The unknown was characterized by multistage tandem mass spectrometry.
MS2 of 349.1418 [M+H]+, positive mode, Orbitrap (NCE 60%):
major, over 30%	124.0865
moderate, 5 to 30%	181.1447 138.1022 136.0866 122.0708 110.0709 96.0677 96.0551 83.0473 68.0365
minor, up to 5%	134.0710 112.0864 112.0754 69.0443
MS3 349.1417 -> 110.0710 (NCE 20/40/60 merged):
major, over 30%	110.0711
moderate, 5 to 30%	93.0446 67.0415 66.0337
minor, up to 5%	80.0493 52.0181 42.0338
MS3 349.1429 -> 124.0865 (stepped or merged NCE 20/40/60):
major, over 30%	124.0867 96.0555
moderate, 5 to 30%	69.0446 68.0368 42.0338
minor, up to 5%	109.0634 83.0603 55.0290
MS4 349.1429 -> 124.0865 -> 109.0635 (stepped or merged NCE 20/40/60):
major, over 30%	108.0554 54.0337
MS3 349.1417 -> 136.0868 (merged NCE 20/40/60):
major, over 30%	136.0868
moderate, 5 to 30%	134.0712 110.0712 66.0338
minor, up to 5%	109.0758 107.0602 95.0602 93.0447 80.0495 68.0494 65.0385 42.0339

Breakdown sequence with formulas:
C17H22ClN4O2+ -(C12H14ClNO2)-> C5H8N3+
C17H22ClN4O2+ -(C11H12ClNO2)-> C6H10N3+ -(CH3)-> C5H7N3+
C17H22ClN4O2+ -(C10H12ClNO2)-> C7H10N3+
1. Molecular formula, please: C17H21ClN4O2
2. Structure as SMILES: CCn1ccnc1N1CCN(C(=O)COc2ccc(Cl)cc2)CC1
